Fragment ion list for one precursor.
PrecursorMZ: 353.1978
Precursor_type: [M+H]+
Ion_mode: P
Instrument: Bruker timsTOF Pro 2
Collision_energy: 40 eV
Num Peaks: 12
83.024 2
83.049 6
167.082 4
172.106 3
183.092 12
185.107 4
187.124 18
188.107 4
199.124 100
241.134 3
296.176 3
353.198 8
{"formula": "C20H24N4O2", "smiles": "CCc1c(C)nc2ccccc2c1NCC1CCOC1c1nc(C)no1"}
